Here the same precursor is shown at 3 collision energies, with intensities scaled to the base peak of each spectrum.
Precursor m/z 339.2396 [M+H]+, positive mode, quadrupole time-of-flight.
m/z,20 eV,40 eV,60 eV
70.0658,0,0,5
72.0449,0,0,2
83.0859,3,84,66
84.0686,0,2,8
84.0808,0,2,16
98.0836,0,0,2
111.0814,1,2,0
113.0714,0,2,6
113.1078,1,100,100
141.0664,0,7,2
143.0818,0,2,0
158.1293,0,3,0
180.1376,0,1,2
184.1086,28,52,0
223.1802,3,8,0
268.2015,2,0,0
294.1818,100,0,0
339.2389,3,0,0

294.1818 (C15H24N3O3+) is most intense at low collision energy but is overtaken by 113.1078 (C6H13N2+) at high collision energy.
formula: C17H30N4O3
name: 1-[2-(4-cyclohexanecarbonylpiperazin-1-yl)propanoyl]-3-ethylurea
smiles: CCNC(=O)NC(=O)C(C)N1CCN(C(=O)C2CCCCC2)CC1
